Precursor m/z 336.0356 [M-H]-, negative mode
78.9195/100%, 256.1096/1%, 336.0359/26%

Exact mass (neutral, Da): 337.0426
Chemical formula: C14H16BrN3O2
MS2 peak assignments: 78.9195 Br-
In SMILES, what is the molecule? Cc1oc(Br)cc1C(=O)N1CCCCC1c1ncc[nH]1
Which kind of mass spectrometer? Bruker timsTOF Pro 2
Collision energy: 20/40/60 eV combined
Collision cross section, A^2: 169.6
